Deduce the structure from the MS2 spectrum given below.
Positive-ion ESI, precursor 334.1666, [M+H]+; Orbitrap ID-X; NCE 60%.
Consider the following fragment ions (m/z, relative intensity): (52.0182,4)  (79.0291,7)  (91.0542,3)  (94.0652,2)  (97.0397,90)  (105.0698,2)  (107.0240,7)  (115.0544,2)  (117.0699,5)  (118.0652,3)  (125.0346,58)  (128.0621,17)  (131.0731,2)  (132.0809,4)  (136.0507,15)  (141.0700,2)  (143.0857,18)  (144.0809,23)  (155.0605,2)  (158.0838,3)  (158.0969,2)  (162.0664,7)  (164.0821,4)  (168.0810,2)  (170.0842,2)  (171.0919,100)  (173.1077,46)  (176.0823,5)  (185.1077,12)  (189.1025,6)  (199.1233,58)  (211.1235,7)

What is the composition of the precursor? C19H20N5O+
Which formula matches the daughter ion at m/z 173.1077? C11H13N2+
Assigned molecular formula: C19H19N5O
Rings/DBs: 13
Functional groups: amide, benzene ring, pyrazole
Structure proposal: N1(C(=O)c2cnccn2)CCCn2nc(-c3ccc(C)cc3)cc2C1
Compound: 2-[2-(4-METHYLPHENYL)-4H,5H,6H,7H,8H-PYRAZOLO[1,5-A][1,4]DIAZEPINE-5-CARBONYL]PYRAZINE
